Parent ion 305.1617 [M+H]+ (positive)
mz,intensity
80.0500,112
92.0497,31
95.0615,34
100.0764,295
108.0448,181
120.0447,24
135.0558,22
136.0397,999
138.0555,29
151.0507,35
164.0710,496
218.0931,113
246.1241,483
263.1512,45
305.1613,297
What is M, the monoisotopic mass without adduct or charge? 304.1535. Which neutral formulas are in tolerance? C15H20N4O3 (+2.9 ppm), C9H22F2N4O5 (-4.6 ppm), C13H17FN8 (-5.3 ppm), C11H24F3N2O2P (+5.5 ppm), C15H23ClF2N2 (+8.7 ppm); 21 CHNOPSFCl formulas within 10 ppm. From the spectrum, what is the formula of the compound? C15H20N4O3. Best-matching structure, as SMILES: CCOc1nc(C)ccc1-c1nc(C(C)(C)NC(C)=O)no1. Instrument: Bruker timsTOF Pro 2. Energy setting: 20/40/60 eV combined. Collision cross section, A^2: 170.3.
